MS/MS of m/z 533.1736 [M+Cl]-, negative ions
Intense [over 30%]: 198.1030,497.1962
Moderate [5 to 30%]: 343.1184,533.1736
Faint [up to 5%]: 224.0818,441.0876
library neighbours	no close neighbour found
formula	C32H26N4O2
fragments	497.1962 C32H25N4O2-, 343.1184 C20H15N4O2-, 224.0818 C13H10N3O-, 198.1030 C12H12N3-
class	Benzene and substituted derivatives / Anilides
groups	amide; benzene ring; imidazole
smiles	Cc1nc2c([nH]1)CCN(C(=O)c1ccc(NC(=O)c3ccccc3-c3ccccc3)cc1)c1ccccc1-2
name	Conivaptan
instrument	Orbitrap ID-X
collision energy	stepped or merged NCE 15/20/60
